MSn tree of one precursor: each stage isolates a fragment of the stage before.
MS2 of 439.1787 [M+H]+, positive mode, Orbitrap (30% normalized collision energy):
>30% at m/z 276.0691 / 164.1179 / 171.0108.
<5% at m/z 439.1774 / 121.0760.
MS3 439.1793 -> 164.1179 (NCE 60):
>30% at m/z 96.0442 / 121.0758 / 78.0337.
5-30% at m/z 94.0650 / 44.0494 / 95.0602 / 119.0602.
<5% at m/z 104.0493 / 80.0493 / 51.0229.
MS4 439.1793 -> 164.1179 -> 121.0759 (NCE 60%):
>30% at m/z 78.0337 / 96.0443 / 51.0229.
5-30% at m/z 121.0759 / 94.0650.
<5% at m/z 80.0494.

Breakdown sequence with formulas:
C23H27N4O3S+ -(C14H13NO3S)-> C9H14N3+ -(C2H5N)-> C7H9N2+
Based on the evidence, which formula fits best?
C23H26N4O3S
Output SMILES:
S(=O)(=O)(Nc1ccc(CN2CCN(c3ccccn3)CC2)cc1)c1ccc(OC)cc1
